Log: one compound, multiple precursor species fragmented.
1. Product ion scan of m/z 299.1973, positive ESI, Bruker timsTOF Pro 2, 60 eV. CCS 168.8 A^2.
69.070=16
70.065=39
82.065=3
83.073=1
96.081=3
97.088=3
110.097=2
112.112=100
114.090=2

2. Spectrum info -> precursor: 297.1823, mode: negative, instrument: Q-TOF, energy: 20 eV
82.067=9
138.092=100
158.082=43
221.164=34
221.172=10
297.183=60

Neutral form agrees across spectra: 298.1900 from 299.1973 as [M+H]+, 298.1896 from 297.1823 as [M-H]-.
Determine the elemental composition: C15H26N2O4. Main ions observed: from the [M-H]- precursor, 221.164 C13H21N2O-; 158.082 C7H12NO3-; 138.092 C8H12NO-; 82.067 C5H8N-. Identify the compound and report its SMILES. COCC1(C(=O)O)CCCN1C(=O)CN1CCC(C)CC1.
